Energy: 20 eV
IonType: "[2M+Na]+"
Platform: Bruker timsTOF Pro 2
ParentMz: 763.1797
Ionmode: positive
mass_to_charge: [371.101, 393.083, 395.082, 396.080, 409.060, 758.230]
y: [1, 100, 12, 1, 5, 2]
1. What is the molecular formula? C17H15ClN6O2
